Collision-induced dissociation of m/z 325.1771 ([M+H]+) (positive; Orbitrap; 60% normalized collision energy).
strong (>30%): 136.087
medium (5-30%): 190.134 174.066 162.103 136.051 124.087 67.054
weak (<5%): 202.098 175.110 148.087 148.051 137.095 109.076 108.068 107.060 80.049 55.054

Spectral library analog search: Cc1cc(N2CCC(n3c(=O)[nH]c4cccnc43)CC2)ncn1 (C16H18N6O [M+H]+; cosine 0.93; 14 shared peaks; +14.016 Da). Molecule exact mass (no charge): 324.1699. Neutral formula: C17H20N6O. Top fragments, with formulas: 190.134 C11H16N3+, 174.066 C9H8N3O+, 162.103 C9H12N3+, 136.087 C7H10N3+, 136.051 C6H6N3O+. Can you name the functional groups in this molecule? pyridine; piperidine; imidazole; pyrimidine. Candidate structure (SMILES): CCc1cc(N2CCC(n3c(=O)[nH]c4cccnc43)CC2)ncn1. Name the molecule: 3-[1-(6-ethylpyrimidin-4-yl)piperidin-4-yl]-1H,2H,3H-imidazo[4,5-b]pyridin-2-one.
